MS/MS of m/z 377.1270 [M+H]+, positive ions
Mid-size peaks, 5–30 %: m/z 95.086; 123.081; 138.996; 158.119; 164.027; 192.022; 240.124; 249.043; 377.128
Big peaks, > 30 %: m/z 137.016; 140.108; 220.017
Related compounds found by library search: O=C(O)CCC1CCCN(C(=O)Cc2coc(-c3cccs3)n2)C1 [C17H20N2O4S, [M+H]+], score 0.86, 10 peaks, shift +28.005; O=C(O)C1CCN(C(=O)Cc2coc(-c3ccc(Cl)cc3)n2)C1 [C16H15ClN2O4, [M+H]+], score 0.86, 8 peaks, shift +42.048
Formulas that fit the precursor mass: C19H21ClN2O4 (+2.0 ppm), C14H26F2O5S2 (+2.0 ppm), C13H13F5N8 (+3.7 ppm), C18H18F2N4OS (+7.4 ppm), C14H17N8O3P (+9.6 ppm); 128 CHNOPSFCl formulas within 10 ppm
What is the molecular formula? C19H21ClN2O4
Q: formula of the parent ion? C19H22ClN2O4+
Interpreted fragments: 220.017 C11H7ClNO2+, 192.022 C10H7ClNO+, 164.027 C9H7ClN+, 158.119 C8H16NO2+, 140.108 C8H14NO+
SMILES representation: O=C(O)CCC1CCCCN1C(=O)Cc1coc(-c2ccc(Cl)cc2)n1
Which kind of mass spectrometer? Bruker timsTOF Pro 2
Which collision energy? 40 eV
Collision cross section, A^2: 193.9
